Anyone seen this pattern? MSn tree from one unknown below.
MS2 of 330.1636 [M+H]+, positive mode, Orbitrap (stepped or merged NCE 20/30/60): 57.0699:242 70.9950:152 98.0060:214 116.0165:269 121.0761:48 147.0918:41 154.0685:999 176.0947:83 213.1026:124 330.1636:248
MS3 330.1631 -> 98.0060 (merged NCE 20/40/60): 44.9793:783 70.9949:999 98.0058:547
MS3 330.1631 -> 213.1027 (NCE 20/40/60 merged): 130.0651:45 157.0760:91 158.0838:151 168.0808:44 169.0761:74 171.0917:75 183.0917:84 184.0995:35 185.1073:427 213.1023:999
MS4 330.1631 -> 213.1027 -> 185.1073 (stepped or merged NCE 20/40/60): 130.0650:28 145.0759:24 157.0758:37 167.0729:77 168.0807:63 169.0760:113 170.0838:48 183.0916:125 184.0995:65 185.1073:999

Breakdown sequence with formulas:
C18H24N3OS+ -(C14H20N2O)-> C4H4NS+
Question: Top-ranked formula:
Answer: C18H23N3OS
Question: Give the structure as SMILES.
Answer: C1CCc2cc(NCc3csc(C(C)(C)C)n3)ccc2NC1=O
